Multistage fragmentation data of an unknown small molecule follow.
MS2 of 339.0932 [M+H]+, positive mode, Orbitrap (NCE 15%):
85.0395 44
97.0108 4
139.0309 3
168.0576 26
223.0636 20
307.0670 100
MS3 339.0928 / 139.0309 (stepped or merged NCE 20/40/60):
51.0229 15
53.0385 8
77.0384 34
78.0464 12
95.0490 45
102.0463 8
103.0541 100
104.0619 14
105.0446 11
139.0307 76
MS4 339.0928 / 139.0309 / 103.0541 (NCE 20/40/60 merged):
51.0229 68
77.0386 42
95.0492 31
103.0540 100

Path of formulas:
C16H20ClN2O2S+, minus C8H12N2O2S gives C8H8Cl+, minus ClH gives C8H7+
Write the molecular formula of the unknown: C16H19ClN2O2S
Give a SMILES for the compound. COC(C)(CNC(=O)NCc1cccs1)c1cccc(Cl)c1
